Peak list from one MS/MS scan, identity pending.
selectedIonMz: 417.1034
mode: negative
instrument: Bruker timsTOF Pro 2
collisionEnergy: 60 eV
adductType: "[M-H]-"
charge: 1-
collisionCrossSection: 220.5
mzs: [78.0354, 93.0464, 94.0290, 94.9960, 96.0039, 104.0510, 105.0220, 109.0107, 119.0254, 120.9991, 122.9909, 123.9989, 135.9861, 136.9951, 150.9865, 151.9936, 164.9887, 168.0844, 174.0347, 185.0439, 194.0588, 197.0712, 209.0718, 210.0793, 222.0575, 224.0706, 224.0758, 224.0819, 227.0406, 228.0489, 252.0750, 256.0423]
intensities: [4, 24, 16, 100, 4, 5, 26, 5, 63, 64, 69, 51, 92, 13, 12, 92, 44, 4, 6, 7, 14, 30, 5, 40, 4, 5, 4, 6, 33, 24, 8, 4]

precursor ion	C22H17N4O3S-
formula	C22H18N4O3S
groups	amide, benzene ring, pyridine, furan, thiazole
smiles	Cc1nc(-c2cc(C(=O)NCc3ccc(C(=O)Nc4ccncc4)cc3)co2)cs1
